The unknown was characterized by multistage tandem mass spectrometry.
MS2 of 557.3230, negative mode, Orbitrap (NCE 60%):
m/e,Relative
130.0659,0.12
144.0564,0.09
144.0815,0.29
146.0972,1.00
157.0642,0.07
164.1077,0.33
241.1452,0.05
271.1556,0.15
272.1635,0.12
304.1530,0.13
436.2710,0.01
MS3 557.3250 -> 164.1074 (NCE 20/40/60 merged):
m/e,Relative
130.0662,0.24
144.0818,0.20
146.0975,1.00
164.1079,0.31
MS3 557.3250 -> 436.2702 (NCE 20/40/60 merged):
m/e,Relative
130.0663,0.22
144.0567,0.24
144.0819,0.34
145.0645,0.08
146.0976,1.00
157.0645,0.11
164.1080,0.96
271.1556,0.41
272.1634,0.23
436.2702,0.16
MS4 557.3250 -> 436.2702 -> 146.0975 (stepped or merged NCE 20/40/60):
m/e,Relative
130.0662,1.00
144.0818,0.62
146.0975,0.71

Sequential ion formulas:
C32H41N6O3- -(C22H27N5O2)-> C10H14NO-
C32H41N6O3- -(C7H7NO)-> C25H34N5O2- -(C15H22N4O2)-> C10H12N-
{"adduct": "[M-H]-", "formula": "C32H42N6O3", "smiles": "Cc1ccc(CCCO)c(NCc2ccc3nc(NCCCN4CCOCC4)n(Cc4nc(C)ccc4O)c3c2)c1"}
